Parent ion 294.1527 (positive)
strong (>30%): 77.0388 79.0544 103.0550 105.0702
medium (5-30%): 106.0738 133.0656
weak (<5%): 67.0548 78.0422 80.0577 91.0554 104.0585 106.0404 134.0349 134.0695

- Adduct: [M+H]+
- Candidate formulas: C16H23NO2S (+1.6 ppm), C11H18F3N5O (-3.1 ppm), C12H23NO7 (-6.9 ppm); 16 CHNOPSFCl formulas within 10 ppm
- Molecular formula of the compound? C16H23NO2S
- Formula, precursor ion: C16H24NO2S+
- Output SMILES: O=C(NCC1(SC)CCOCC1)c1ccc(C)cc1C
- Compound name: 2,4-dimethyl-N-{[4-(methylsulfanyl)oxan-4-yl]methyl}benzamide
- Instrument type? Bruker timsTOF Pro 2
- Energy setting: 60 eV
- Collision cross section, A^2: 170.9
